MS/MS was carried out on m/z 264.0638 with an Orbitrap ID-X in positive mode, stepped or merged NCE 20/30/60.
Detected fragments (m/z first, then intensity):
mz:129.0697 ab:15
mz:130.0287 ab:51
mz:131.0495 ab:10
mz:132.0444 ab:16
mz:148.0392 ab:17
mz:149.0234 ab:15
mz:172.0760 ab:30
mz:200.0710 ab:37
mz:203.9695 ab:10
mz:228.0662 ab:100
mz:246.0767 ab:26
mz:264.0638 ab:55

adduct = [M+Na]+
neutral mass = 241.0739
precursor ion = C14H11NNaO3+
fragments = 228.0662 C13H10NO3+; 200.0710 C12H10NO2+; 172.0760 C11H10NO+; 149.0234 C8H5O3+; 148.0392 C8H6NO2+; 132.0444 C8H6NO+; 131.0495 C9H7O+; 130.0287 C8H4NO+
formula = C14H11NO3
rdbe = 10
groups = lactam; ketone; benzene ring
smiles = CC1(C)C(=O)NC2=C1C(=O)C(=O)c1ccccc12
